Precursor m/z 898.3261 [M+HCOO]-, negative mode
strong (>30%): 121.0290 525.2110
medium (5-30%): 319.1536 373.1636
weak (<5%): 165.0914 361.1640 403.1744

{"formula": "C47H51NO14", "precursor_ion": "C48H52NO16-", "fragments": "525.2110 C29H33O9-; 319.1536 C18H23O5-; 121.0290 C7H5O2-", "rdbe": "23", "class": "Lipids and lipid-like molecules > Prenol lipids > Diterpenoids", "smiles": "O(C(=O)c1ccccc1)C1C2C3(OC(C)=O)COC3CC(O)C2(C)C(=O)C(OC(C)=O)C2=C(C)C(OC(=O)C(O)C(NC(=O)c3ccccc3)c3ccccc3)CC1(O)C2(C)C", "name": "7-Epitaxol", "main_family": "Taxaceae", "instrument": "Orbitrap ID-X", "collision_energy": "merged NCE 15/20/60"}
